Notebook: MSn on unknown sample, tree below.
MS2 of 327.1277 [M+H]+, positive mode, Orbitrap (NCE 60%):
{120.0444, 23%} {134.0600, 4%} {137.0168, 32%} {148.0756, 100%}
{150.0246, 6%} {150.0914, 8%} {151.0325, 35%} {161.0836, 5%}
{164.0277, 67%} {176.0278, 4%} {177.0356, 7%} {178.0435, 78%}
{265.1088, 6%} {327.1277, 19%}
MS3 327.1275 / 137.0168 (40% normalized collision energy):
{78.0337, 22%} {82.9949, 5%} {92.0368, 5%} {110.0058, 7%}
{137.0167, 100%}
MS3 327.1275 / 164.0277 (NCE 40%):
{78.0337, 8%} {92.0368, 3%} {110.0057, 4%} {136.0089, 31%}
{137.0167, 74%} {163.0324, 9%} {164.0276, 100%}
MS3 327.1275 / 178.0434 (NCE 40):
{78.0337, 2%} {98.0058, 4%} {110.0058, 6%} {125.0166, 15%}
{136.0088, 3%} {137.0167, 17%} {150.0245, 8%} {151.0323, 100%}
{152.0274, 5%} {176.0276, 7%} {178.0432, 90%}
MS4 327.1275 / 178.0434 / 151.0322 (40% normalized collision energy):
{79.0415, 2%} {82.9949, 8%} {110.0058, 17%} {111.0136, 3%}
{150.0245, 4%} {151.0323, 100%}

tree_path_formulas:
C17H19N4OS+, minus C11H14N2O gives C6H5N2S+
C17H19N4OS+, minus C10H13NO gives C7H6N3S+
C17H19N4OS+, minus C9H11NO gives C8H8N3S+, minus CHN gives C7H7N2S+
1. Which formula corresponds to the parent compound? C17H18N4OS
2. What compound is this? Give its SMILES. COc1cccc(N2CCN(c3nc4cnccc4s3)CC2)c1
3. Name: 1-(3-methoxyphenyl)-4-{[1,3]thiazolo[4,5-c]pyridin-2-yl}piperazine
